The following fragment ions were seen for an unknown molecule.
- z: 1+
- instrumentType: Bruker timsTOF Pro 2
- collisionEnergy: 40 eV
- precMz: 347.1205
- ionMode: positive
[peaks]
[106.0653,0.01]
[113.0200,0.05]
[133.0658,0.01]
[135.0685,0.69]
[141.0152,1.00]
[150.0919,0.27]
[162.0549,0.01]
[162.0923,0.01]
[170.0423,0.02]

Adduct [M+H]+ -> M = 347.1205 - 1.0073 = 346.1132 Da
10 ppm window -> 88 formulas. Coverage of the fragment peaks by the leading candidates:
C13H22N4O3S2 -0.3 ppm, 100%
C18H16F2N2O3 +0.9 ppm, 100%
C13H14N8O4 -1.7 ppm, 100%
C12H18N4O8 +2.2 ppm, 100%
On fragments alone C18H16F2N2O3 and C13H14N8O4 are a draw. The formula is C18H16F2N2O3 (+0.9 ppm, RDBE 11).
Diagnostic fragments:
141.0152 C7H3F2O+, loss of C11H14N2O2
113.0200 C6H3F2+, loss of C12H14N2O3
Give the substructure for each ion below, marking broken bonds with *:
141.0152 *C(=O)c1ccc(F)c(F)c1
113.0200 *c1ccc(F)c(F)c1
With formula C18H16F2N2O3, the structure that explains the spectrum is N(CC(=O)N(C)c1ccc2c(c1)CCO2)C(=O)c1ccc(F)c(F)c1.
